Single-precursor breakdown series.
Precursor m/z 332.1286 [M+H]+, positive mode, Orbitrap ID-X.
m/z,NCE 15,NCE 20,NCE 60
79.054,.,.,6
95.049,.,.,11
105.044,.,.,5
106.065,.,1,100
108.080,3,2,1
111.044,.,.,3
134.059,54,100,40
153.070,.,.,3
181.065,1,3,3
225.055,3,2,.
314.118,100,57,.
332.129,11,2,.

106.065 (C7H8N+) becomes the base peak at high energy, while 314.118 (C21H16NO2+) holds that role at low energy.
{"fragments": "314.118 C21H16NO2+, 134.059 C8H8NO+, 106.065 C7H8N+, 95.049 C6H7O+", "formula": "C21H17NO3", "smiles": "CN(C(=O)c1ccccc1-c1ccccc1C(=O)O)c1ccccc1"}
